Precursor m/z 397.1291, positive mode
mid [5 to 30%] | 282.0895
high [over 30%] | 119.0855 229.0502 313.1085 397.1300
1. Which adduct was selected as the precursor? [M+H-H2O]+
2. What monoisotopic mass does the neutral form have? 414.1315
3. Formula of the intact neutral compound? C22H22O8
4. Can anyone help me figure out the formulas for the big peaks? 313.1085 C18H17O5+; 282.0895 C17H14O4+; 229.0502 C13H9O4+
5. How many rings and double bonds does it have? 12
6. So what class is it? Lignans, neolignans and related compounds > Lignan lactones > Podophyllotoxins
7. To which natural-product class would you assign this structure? Shikimates and Phenylpropanoids / Lignans
8. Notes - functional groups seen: lactone, alcohol, methoxy, benzene ring
9. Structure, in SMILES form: COc1cc(C2c3cc4c(cc3C(O)C3COC(=O)C23)OCO4)cc(OC)c1OC
10. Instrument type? Orbitrap ID-X
11. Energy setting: 20% (normalized)
